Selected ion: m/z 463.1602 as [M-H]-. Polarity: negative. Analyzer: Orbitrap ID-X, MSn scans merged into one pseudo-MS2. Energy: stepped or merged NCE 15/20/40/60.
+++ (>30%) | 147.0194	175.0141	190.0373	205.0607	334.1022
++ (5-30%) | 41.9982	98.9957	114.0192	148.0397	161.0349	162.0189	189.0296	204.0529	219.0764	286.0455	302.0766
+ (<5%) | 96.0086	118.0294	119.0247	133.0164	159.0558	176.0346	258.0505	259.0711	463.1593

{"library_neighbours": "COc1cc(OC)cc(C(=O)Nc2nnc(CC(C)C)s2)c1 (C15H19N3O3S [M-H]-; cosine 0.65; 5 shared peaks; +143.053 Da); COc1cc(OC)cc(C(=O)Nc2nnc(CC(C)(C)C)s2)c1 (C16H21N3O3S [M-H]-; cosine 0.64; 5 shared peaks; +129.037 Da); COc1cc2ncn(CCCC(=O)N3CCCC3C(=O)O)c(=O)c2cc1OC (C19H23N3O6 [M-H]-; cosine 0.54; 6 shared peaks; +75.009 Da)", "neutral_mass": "464.1696", "candidate_formulas": "C14H25ClF4N8O3 (+0.1 ppm), C33H21FN2 (-3.0 ppm), C15H35Cl2N6O2PS (+3.9 ppm), C16H34ClFN4O4S2 (-4.2 ppm), C24H24N4O6 (-4.5 ppm); 143 CHNOPSFCl formulas within 5 ppm", "formula": "C24H24N4O6", "fragments": "334.1022 C15H16N3O6-, 302.0766 C14H12N3O5-, 219.0764 C11H11N2O3-, 205.0607 C10H9N2O3-, 189.0296 C9H5N2O3-", "diagnostic_ions": "41.9982 = cyanate", "class": "Organic acids and derivatives / Carboxylic acids and derivatives", "smiles": "COC(=O)C(Cc1c[nH]c2ccccc12)NC(=O)Cn1cnc2cc(OC)c(OC)cc2c1=O"}
